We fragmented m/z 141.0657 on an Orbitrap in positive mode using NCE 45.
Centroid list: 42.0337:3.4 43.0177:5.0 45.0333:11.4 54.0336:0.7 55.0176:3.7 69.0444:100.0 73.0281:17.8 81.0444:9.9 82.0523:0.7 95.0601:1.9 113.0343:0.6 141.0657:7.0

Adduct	[M+H]+
Neutral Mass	140.0586
Formula	C6H8N2O2
Class	Organoheterocyclic compounds > Azoles
Groups	carboxylic acid; imidazole
Smiles	n1(CCC(=O)O)ccnc1
